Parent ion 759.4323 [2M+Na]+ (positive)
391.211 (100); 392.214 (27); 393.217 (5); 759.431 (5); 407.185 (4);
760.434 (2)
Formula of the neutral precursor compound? C21H28N4O2
Annotate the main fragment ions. 391.211 C21H28N4NaO2+
Instrument: Bruker timsTOF Pro 2
CE: stepped 20/40/60 eV
Collision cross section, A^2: 278.3
